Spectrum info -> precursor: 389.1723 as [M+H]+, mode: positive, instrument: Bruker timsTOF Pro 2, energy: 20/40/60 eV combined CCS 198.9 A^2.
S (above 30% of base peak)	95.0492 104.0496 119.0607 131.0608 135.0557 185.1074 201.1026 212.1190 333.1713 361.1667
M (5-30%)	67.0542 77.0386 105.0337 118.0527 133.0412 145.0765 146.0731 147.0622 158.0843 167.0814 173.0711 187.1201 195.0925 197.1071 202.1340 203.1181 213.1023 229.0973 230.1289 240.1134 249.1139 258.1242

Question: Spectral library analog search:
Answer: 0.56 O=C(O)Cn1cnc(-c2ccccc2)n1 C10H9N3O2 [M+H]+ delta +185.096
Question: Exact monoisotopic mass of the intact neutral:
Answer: 388.1648
Question: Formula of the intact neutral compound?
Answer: C21H20N6O2
Question: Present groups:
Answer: amide, lactam, benzene ring
Question: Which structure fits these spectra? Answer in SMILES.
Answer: O=C(Cn1nnc(-c2ccccc2)n1)N1c2ccccc2NC(=O)C12CCCC2
